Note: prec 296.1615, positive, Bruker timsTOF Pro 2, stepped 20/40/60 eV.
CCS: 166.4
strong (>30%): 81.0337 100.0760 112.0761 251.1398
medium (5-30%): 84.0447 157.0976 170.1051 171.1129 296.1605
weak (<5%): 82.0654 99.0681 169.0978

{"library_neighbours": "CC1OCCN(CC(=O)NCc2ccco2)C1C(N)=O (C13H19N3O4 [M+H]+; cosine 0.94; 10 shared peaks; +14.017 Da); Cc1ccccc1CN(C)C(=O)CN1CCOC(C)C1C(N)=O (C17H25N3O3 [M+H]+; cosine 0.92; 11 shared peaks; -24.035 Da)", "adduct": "[M+H]+", "candidate_formulas": "C15H17N7 (-1.1 ppm), C14H27ClFNS (+1.9 ppm), C13H26ClNO4 (-2.8 ppm), C14H21N3O4 (+3.4 ppm), C9H19F2N7O2 (-8.8 ppm); 20 CHNOPSFCl formulas within 10 ppm", "formula": "C14H21N3O4", "precursor_ion": "C14H22N3O4+", "fragments": "251.1398 C13H19N2O3+; 157.0976 C7H13N2O2+; 112.0761 C6H10NO+; 100.0760 C5H10NO+; 81.0337 C5H5O+", "smiles": "CC1OCCN(CC(=O)N(C)Cc2ccco2)C1C(N)=O"}
